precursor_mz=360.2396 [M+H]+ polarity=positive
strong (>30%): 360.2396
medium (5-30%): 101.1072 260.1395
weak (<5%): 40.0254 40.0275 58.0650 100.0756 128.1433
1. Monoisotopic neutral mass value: 359.2321
2. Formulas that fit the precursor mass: C11H31ClFN9O (-0.2 ppm), C19H29N5O2 (+0.6 ppm), C19H37NOS2 (+1.9 ppm); 12 CHNOPSFCl formulas within 5 ppm
3. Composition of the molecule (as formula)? C19H29N5O2
4. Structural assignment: N#Cc1c(C)c(CCC(=O)NCC(C)N2CCN(C)CC2)c(C)[nH]c1=O
5. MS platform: Orbitrap ID-X
6. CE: NCE 20
